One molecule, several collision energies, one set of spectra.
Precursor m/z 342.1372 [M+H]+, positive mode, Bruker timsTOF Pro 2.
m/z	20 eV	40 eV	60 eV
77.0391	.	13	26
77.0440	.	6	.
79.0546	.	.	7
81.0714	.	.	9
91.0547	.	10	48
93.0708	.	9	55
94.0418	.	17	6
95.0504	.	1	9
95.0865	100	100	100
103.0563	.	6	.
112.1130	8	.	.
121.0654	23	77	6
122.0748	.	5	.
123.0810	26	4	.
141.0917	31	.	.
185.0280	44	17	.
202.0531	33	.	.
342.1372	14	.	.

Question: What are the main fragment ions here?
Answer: 202.0531 C8H12NO3S+, 185.0280 C8H9O3S+, 141.0917 C8H13O2+, 123.0810 C8H11O+, 121.0654 C8H9O+, 95.0865 C7H11+, 94.0418 C6H6O+, 93.0708 C7H9+
Question: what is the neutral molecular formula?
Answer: C16H23NO5S
Question: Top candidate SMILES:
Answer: CCOc1cccc(S(=O)(=O)NCC2CCC(C(=O)O)CC2)c1
Question: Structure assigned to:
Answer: (1r,4r)-4-[(3-ethoxybenzenesulfonamido)methyl]cyclohexane-1-carboxylic acid
